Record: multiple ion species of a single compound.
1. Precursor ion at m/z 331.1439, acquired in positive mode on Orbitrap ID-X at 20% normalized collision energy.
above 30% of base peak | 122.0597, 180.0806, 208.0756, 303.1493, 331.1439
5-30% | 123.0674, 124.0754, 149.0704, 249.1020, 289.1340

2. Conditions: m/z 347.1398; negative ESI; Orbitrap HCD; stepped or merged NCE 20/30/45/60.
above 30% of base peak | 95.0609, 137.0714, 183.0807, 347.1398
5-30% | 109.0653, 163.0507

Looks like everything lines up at 348.1472 from 331.1439 as [M+H-H2O]+; 348.1471 from 347.1398 as [M-H]- neutral.
Give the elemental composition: C21H20N2O3
Key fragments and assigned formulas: from the [M-H]- precursor, 183.0807 C13H11O-; 163.0507 C8H7N2O2-; 137.0714 C7H9N2O-; 109.0653 C7H9O-; 95.0609 C5H7N2-
Structure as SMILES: o1c(C)ccc1C(C)=NNC(=O)C(O)(c1ccccc1)c1ccccc1
